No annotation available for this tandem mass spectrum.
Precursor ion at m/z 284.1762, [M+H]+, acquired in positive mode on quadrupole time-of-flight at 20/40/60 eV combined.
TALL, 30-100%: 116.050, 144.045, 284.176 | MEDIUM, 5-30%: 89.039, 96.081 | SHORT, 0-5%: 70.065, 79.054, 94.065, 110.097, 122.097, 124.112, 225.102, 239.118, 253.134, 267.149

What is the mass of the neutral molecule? 283.1685. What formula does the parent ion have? C17H22N3O+. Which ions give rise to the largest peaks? 144.045 C9H6NO+; 116.050 C8H6N+; 89.039 C7H5+. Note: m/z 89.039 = C7H5+. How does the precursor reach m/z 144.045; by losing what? C8H16N2. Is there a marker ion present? 70.065 = pyrrolinium (proline/pyrrolidine immonium). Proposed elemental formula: C17H21N3O. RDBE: 9. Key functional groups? amide, tertiary amine, nitrile, benzene ring, piperidine, pyrrolidine. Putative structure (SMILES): CN1CCC2CCN(C(=O)c3cccc(CC#N)c3)C2C1. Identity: 2-(3-{6-methyl-octahydro-1H-pyrrolo[2,3-c]pyridine-1-carbonyl}phenyl)acetonitrile.
